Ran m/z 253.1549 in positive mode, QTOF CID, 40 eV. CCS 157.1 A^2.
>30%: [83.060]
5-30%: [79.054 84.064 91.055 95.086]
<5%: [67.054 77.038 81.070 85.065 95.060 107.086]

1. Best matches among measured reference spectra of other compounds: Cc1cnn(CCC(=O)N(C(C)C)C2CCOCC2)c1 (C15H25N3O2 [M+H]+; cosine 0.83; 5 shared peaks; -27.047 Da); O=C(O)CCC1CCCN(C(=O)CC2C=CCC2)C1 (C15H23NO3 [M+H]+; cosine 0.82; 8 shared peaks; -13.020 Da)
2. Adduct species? [M+H]+
3. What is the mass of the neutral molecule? 252.1474
4. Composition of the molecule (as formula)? C13H20N2O3
5. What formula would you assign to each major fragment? 107.086 C8H11+; 95.086 C7H11+; 91.055 C7H7+; 83.060 C4H7N2+; 79.054 C6H7+
6. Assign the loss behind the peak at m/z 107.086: C5H10N2O3
7. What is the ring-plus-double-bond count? 5
8. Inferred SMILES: Cc1cnn(C(C)(CC2CCOCC2)C(=O)O)c1
